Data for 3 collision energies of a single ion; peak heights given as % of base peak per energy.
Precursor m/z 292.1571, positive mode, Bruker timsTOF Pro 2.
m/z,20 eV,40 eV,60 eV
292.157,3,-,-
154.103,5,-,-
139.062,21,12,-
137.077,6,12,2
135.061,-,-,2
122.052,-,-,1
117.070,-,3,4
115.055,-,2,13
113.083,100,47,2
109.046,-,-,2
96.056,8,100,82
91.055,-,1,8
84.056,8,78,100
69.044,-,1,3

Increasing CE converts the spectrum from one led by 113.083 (C4H9N4+) to one led by 84.056 (C3H6N3+).
Adduct: [M+H]+
Fragments: 139.062 C5H7N4O+; 137.077 C9H10F+; 115.055 C9H7+; 113.083 C4H9N4+; 96.056 C4H6N3+; 84.056 C3H6N3+
Formula: C14H18FN5O
Smiles: Cc1cc(F)ccc1CCNC(=O)NCc1ncnn1C
